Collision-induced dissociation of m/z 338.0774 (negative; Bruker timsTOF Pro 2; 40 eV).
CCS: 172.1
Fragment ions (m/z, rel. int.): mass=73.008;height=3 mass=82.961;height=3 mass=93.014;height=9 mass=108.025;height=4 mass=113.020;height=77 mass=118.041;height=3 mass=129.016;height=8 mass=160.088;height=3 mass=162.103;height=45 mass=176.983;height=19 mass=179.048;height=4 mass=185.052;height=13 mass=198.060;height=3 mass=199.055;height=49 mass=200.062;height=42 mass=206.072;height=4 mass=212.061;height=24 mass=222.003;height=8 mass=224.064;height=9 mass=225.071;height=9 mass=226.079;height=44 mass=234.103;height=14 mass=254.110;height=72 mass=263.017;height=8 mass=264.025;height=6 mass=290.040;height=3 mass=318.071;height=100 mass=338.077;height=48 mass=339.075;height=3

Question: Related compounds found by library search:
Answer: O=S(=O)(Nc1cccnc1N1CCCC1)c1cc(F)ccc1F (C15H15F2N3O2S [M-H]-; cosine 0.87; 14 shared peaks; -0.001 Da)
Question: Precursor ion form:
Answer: [M-H]-
Question: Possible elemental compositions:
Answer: C15H15F2N3O2S (-1.9 ppm), C17H19ClFNOS (-3.9 ppm), C10H21ClF3N3S2 (+8.6 ppm); 86 CHNOPSFCl formulas within 10 ppm
Question: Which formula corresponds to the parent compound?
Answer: C15H15F2N3O2S
Question: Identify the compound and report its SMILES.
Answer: O=S(=O)(Nc1cccnc1N1CCCC1)c1ccc(F)cc1F
Question: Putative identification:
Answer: 2,4-difluoro-N-[2-(pyrrolidin-1-yl)pyridin-3-yl]benzene-1-sulfonamide
